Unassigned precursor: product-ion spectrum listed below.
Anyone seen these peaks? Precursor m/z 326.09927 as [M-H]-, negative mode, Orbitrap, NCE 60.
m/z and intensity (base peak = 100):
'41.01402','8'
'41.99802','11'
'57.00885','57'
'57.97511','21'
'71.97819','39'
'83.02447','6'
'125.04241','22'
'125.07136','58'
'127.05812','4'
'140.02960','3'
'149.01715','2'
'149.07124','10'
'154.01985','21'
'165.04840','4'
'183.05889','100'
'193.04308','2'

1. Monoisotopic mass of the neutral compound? 327.1075
2. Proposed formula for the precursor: C14H20N3O2S2-
3. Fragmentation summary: 183.05889 C8H11N2OS-; 71.97819 CN2S-; 57.00885 CHN2O-
4. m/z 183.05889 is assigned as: C8H11N2OS-
5. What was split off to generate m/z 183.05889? C6H9NOS
6. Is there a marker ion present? 41.99802 = cyanate
7. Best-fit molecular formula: C14H21N3O2S2
8. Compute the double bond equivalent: 6
9. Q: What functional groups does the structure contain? amide; thiophene
10. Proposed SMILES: CCc1c(C(=O)NNC(=S)NCC2CCCO2)csc1C
